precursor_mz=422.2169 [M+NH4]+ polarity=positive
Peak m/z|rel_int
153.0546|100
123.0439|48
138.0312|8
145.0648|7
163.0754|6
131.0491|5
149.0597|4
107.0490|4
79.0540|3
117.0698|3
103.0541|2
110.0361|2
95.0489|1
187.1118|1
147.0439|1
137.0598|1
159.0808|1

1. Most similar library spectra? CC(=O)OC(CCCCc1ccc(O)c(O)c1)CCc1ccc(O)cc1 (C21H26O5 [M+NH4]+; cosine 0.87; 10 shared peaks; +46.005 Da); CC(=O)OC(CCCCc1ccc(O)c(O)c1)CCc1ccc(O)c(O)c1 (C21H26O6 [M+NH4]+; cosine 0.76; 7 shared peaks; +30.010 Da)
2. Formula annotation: C22H28O7
3. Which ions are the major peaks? 163.0754 C10H11O2+; 153.0546 C8H9O3+; 149.0597 C9H9O2+; 145.0648 C10H9O+; 138.0312 C7H6O3+; 131.0491 C9H7O+; 123.0439 C7H7O2+; 107.0490 C7H7O+
4. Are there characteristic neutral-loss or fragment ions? 107.0490 = hydroxybenzyl
5. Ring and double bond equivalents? 9
6. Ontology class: Linear diarylheptanoids
7. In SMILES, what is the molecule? COc1cc(CCC(CCCCc2ccc(O)c(O)c2)OC(C)=O)cc(O)c1O
8. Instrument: Orbitrap ID-X
9. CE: 60% (normalized)
